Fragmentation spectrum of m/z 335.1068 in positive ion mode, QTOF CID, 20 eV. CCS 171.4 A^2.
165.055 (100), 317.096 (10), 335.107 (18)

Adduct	[M+H]+
Formula	C16H18N2O4S
Neutral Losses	H2O (water) to 317.096
Rdbe	9
Smiles	CCc1nc(CC(=O)NCc2ccc(OC)c(C(=O)O)c2)cs1
Name	5-{[2-(2-ethyl-1,3-thiazol-4-yl)acetamido]methyl}-2-methoxybenzoic acid
